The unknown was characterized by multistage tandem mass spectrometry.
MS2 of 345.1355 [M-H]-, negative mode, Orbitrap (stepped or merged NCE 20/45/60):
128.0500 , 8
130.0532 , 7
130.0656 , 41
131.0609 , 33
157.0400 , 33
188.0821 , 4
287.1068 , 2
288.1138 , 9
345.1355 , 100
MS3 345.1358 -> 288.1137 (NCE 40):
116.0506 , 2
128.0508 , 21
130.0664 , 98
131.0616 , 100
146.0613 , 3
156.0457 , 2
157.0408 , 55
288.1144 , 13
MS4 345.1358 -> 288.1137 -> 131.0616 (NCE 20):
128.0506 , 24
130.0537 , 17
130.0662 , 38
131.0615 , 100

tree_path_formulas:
C20H17N4O2- -(C2H3NO)-> C18H14N3O- -(C10H7NO)-> C8H7N2-
- What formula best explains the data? C20H18N4O2
- Identify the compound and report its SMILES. CNC(=O)c1cc2cc(NC(=O)Cc3c[nH]c4ccccc34)ccc2[nH]1
